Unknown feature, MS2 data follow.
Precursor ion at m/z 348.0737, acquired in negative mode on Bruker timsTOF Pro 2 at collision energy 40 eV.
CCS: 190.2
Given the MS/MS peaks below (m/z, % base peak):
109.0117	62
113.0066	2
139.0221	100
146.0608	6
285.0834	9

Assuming [M-H]-, what neutral mass results? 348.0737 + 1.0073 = 349.0810 Da.
Filtering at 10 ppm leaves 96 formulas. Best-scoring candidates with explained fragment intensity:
C15H13F2N5OS +0.3 ppm, 100%
C8H21FN5O3PS2 +0.7 ppm, 100%
C17H19NO3S2 +1.0 ppm, 100%
C14H20FNO4S2 -2.3 ppm, 100%
C12H14F3N5O2S -3.0 ppm, 100%
Fragment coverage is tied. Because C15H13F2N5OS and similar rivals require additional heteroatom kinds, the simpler C17H19NO3S2 is chosen (+1.0 ppm; RDBE 9).
So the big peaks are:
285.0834 C16H15NO2S-, loss of CH3OS
146.0608 C9H8NO-, loss of C8H10O2S2
139.0221 C7H7OS-, loss of C10H11NO2S
109.0117 C6H5S-, loss of C11H13NO3S
Best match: N-[3-(methanesulfinylmethyl)-2-methylphenyl]-4H,6H,7H-thieno[3,2-c]pyran-2-carboxamide (C17H19NO3S2), SMILES O=S(C)Cc1cccc(NC(=O)c2cc3c(s2)CCOC3)c1C
